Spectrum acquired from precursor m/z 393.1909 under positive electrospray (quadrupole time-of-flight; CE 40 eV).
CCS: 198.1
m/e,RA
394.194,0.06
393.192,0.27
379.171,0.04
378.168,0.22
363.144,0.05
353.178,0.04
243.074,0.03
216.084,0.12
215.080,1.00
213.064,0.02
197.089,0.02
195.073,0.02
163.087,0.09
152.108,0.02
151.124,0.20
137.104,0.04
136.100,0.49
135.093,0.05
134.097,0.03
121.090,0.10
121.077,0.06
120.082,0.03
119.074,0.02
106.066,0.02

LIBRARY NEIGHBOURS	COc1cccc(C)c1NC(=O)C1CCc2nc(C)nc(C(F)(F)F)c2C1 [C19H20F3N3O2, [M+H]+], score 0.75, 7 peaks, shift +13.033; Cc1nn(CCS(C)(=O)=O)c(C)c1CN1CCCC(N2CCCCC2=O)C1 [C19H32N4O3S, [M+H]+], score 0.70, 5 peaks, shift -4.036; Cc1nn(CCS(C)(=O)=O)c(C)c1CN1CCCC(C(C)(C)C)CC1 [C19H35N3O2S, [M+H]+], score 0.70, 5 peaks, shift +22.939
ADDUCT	[M+H]+
FORMULA	C20H23F3N4O
FRAGMENTS	378.168 C19H21F3N4O+, 363.144 C18H18F3N4O+, 353.178 C20H22FN4O+, 215.080 C10H10F3N2+, 163.087 C9H11N2O+
NEUTRAL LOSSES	CH3 (a methyl radical) to 378.168
RDBE	10
GROUPS	amide, aniline nitrogen, benzene ring, pyrimidine, trifluoromethyl
SMILES	Cc1nc2c(c(C(F)(F)F)n1)CC(C(=O)Nc1cccc(N(C)C)c1C)CC2
